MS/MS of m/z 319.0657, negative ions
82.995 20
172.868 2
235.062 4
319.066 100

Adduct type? [M-H]-. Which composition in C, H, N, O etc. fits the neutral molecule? C17H12N4OS. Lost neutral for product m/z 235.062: C4H4S. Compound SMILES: O=C(Nc1ccc2nn(-c3ccccc3)nc2c1)c1cccs1. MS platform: Orbitrap ID-X. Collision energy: NCE 20.
